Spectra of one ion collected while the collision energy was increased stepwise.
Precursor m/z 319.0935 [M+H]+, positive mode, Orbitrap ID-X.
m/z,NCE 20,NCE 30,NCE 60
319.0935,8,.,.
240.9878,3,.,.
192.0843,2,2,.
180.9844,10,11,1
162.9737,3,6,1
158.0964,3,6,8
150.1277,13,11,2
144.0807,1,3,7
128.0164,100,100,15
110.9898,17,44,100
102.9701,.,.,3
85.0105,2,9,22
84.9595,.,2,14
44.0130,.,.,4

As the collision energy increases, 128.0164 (C5H6NOS+) gives way to 110.9898 (C5H3OS+) as the dominant ion.
FORMULA: C16H18N2OS2
SMILES: S=C(NC(=O)c1cccs1)Nc1ccccc1C(C)CC
NAME: N-(2-sec-butylphenyl)-N'-(2-thienylcarbonyl)thiourea
